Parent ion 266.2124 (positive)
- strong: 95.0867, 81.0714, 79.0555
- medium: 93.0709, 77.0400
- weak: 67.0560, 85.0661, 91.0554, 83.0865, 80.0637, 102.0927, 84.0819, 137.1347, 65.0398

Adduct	[M+H]+
Neutral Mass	265.2042
Candidate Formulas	C9H27N7S (+1.0 ppm), C16H27NO2 (+3.6 ppm), C11H28ClN5 (+6.8 ppm), C9H24FN7O (+9.4 ppm); 5 CHNOPSFCl formulas within 10 ppm
Formula	C16H27NO2
Fragments	95.0867 C7H11+, 81.0714 C6H9+, 79.0555 C6H7+
Rdbe	4
Smiles	O=C(NC1CCCOC1)C1CCC2CCCCC2C1
Instrument	Bruker timsTOF Pro 2
Collision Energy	60 eV
Ccs	168.5
